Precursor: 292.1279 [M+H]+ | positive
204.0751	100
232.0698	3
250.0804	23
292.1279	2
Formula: C12H16F3N3O2
Precursor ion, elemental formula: C12H17F3N3O2+
For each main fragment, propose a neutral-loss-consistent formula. 250.0804 C9H11F3N3O2+; 204.0751 C8H9F3N3+
Which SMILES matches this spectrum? CC(C)OC(=O)C(C)N(C)c1nccc(C(F)(F)F)n1
What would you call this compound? propan-2-yl 2-{methyl[4-(trifluoromethyl)pyrimidin-2-yl]amino}propanoate
Instrument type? Bruker timsTOF Pro 2
Energy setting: 20 eV
